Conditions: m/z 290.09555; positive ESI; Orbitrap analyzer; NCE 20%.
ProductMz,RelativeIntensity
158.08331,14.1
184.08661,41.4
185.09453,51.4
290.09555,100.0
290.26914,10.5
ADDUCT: [M+H-H2O]+
FORMULA: C14H17N3O3S
RDBE: 8
SMILES: O=S(=O)(NCC(O)c1ccc(-n2cccn2)cc1)C1CC1
NAME: N-{2-hydroxy-2-[4-(1H-pyrazol-1-yl)phenyl]ethyl}cyclopropanesulfonamide
